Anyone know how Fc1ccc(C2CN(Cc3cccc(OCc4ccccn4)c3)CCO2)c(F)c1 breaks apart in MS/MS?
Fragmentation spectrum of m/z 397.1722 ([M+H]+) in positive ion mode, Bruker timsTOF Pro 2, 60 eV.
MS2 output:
strong (>30%): 92.0502 154.0657 168.0814 170.0969 180.0813 183.0682 196.0762 198.0918
medium (5-30%): 78.0347 91.0550 105.0341 117.0577 128.0627 130.0655 152.0626 153.0701 155.0726 167.0736
weak (<5%): 65.0398 142.0661
Collision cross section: 190.5
